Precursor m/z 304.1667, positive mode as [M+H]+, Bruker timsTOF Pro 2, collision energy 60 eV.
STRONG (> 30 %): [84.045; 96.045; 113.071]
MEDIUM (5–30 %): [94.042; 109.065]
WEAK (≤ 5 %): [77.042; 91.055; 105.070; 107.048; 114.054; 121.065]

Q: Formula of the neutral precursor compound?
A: C16H21N3O3
Q: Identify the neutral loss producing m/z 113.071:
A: C11H13NO2
Q: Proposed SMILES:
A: CC(CNC(=O)NCc1cc(C)on1)Oc1ccccc1C
